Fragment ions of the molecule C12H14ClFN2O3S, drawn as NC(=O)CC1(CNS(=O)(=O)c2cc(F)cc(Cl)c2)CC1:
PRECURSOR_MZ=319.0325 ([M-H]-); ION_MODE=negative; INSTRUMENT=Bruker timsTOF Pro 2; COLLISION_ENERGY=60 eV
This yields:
77.9652/34 NO2S-; 88.0200/39; 89.0042/3; 108.0262/4; 110.0414/4; 127.0871/7 C6H11N2O-; 128.9918/60 C6H3ClF-; 144.0026/100; 144.9861/17; 192.9520/4; 207.9635/22; 207.9701/4
Collision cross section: 167.9
